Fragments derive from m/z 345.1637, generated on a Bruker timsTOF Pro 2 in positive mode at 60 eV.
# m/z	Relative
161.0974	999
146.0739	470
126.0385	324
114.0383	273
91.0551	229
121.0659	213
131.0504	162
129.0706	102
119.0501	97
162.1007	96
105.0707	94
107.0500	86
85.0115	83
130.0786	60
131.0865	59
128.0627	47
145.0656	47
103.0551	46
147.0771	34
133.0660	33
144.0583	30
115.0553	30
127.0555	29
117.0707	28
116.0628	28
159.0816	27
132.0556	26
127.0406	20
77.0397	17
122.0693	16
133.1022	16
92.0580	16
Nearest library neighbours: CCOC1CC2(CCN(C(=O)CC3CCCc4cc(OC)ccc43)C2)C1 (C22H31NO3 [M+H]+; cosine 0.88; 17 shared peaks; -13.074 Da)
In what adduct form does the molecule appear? [M+H]+
Formula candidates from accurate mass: C19H21F5 (+0.2 ppm), C19H24N2O2S (+1.7 ppm), C18H26ClFO3 (+2.8 ppm), C24H21FO (-3.5 ppm), C20H25O3P (+6.7 ppm); 63 CHNOPSFCl formulas within 10 ppm
Which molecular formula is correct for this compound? C19H24N2O2S
Compound: 2-(6-methoxy-1,2,3,4-tetrahydronaphthalen-1-yl)-N-[2-(2-methyl-1,3-thiazol-4-yl)ethyl]acetamide
Best-matching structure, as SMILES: COc1ccc2c(c1)CCCC2CC(=O)NCCc1csc(C)n1
